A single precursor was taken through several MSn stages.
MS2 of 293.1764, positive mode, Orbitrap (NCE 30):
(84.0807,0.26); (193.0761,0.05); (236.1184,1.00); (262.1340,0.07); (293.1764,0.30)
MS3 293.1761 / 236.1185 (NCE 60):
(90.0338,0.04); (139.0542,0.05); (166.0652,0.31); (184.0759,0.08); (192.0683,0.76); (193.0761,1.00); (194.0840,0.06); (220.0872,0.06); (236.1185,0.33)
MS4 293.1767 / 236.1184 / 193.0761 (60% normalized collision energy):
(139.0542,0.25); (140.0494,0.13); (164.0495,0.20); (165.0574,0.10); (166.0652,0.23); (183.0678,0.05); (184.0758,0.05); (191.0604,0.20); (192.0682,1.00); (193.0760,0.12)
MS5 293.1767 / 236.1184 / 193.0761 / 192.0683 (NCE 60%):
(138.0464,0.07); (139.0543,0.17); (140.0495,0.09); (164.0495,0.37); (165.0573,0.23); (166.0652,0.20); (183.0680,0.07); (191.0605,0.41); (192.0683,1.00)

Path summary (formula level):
C18H21N4+, minus C3H7N gives C15H14N3+, minus C2H5N gives C13H9N2+, minus H gives C13H8N2+
Question: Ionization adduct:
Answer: [M+H]+
Question: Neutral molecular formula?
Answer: C18H20N4
Question: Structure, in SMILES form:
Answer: CN1CCN(C2=Nc3ccccc3Nc3ccccc32)CC1
Question: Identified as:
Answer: Deschloroclozapine
